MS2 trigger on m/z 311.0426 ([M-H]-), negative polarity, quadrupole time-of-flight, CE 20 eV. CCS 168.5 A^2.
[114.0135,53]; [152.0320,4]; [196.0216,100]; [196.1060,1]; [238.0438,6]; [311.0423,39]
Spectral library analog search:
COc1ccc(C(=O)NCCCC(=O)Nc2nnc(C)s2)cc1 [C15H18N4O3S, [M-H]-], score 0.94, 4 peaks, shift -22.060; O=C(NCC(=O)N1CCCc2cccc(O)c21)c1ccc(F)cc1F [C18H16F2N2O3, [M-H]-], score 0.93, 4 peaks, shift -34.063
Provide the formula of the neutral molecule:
C12H10F2N4O2S
Fragmentation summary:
196.0216 C9H4F2NO2-, 152.0320 C8H4F2N-, 114.0135 C3H4N3S-
In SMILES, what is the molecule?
Cc1nsc(NC(=O)CNC(=O)c2cc(F)cc(F)c2)n1
